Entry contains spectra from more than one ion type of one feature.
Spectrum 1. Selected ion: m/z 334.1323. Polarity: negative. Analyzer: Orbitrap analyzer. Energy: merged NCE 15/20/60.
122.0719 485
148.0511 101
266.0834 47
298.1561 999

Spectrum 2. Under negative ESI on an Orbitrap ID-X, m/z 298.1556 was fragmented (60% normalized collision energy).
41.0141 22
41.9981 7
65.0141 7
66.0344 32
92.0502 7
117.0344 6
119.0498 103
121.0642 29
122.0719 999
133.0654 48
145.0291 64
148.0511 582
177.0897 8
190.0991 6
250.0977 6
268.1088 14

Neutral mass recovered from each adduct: 299.1629 from 334.1323 as [M+Cl]-, 299.1629 from 298.1556 as [M-H]-.
Formula: C17H21N3O2
Assign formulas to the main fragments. from the [M-H]- precursor, 148.0511 C7H6N3O-, 133.0654 C9H9O-, 122.0719 C6H8N3-, 119.0498 C8H7O-, 66.0344 C4H4N-
Can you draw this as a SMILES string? COc1ccc(CC(C)C(=O)Nc2cc(C3CC3)[nH]n2)cc1
